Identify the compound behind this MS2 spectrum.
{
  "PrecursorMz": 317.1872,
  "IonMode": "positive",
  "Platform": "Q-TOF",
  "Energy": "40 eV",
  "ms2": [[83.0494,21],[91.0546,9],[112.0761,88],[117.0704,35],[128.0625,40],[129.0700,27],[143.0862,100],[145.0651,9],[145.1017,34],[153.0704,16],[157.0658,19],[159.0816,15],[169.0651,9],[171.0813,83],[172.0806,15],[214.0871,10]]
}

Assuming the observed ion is [M+H]+, M is 317.1872 - 1.0073 = 316.1799 Da.
Entry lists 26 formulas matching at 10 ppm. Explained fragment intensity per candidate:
C9H26FN6O3P +3.5 ppm, 59%
C18H24N2O3 +3.9 ppm, 97%
C8H22F2N8O3 +5.2 ppm, 65%
C11H21FN8O2 +8.8 ppm, 65%
C23H24O -8.8 ppm, 79%
For C18H24N2O3, m/z 112.0761 corresponds to C6H10NO+; C23H24O offers no such fragment.
Since C18H24N2O3 explains more fragment intensity than any rival, it was chosen (+3.9 ppm, RDBE 8).
Breaking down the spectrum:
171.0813 C12H11O+, loss of C6H14N2O2
143.0862 C11H11+, loss of C7H14N2O3
128.0625 C10H8+, loss of C8H17N2O3
117.0704 C9H9+, loss of C9H16N2O3
112.0761 C6H10NO+, loss of C12H15NO2
Substructures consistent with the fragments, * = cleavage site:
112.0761 *C(=O)N1CCC(C)C1
Verdict: CC1CCN(C(=O)N2CCC(c3ccccc3C(=O)O)CC2)C1 (formula C18H24N2O3).
